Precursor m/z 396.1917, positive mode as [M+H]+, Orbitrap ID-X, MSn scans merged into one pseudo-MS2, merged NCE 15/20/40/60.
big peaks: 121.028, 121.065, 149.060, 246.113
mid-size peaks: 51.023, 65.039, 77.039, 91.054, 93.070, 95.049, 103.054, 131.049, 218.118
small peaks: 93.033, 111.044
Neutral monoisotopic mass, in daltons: 395.1845. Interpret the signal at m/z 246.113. C14H16NO3+. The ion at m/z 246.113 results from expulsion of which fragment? C8H10N2O. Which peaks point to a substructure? 77.039 = phenyl. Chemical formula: C22H25N3O4. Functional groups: amide, benzene ring, pyrrolidine. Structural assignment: CCOc1ccccc1C(=O)N1CCCC1C(=O)Nc1cccc(C(=O)NC)c1.
